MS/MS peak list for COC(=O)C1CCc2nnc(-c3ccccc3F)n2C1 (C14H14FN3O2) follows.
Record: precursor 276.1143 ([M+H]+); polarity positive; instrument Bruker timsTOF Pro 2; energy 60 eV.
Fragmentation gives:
**intense (>30%)** 102.0339	122.0406
**moderate (5-30%)** 75.0227	78.0341	90.0342	95.0296	95.0608	117.0450	130.0401	136.0435	137.0501	177.0701	181.0642	190.0777	201.0702	214.0787	216.0933
**faint (<5%)** 80.0494	202.0775
